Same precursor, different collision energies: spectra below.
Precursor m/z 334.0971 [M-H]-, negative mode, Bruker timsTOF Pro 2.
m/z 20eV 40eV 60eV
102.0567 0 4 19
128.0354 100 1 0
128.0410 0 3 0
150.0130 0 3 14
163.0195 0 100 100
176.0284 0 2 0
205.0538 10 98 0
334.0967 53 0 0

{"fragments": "205.0538 C11H10ClN2-; 150.0130 C8H5ClN-; 128.0354 C5H6NO3-; 102.0567 C4H8NO2-", "formula": "C16H18ClN3O3", "smiles": "CC(CNC(=O)N1CCn2c(cc3ccc(Cl)cc32)C1)C(=O)O", "name": "3-({7-chloro-1H,2H,3H,4H-pyrazino[1,2-a]indole-2-carbonyl}amino)-2-methylpropanoic acid"}
